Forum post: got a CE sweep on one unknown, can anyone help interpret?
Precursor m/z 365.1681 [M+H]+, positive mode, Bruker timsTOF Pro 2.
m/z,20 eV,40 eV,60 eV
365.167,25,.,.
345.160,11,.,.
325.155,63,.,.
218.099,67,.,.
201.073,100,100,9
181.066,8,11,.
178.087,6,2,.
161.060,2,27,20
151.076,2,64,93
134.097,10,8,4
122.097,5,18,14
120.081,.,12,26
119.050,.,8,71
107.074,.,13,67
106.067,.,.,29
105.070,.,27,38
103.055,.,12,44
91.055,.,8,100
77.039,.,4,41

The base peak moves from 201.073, C10H11F2O2+, at the lowest energy to 91.055, C7H7+, at the highest.
What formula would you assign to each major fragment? 345.160 C19H22FN2O3+; 325.155 C19H21N2O3+; 218.099 C10H14F2NO2+; 201.073 C10H11F2O2+; 181.066 C10H10FO2+; 134.097 C9H12N+; 122.097 C8H12N+; 120.081 C8H10N+. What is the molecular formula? C19H22F2N2O3. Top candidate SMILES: COc1cc(CCNC(=O)Nc2ccc(C)cc2C)ccc1OC(F)F.
